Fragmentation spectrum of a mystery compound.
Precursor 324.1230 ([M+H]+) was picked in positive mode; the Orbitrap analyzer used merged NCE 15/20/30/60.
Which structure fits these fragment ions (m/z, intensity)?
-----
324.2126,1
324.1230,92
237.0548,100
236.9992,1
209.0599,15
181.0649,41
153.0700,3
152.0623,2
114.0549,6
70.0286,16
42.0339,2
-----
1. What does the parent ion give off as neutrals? C4H9NO (morpholine) to 237.0548
2. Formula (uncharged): C19H17NO4
3. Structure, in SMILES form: O=C(c1c(-c2ccccc2)oc2ccc(O)cc12)N1CCOCC1
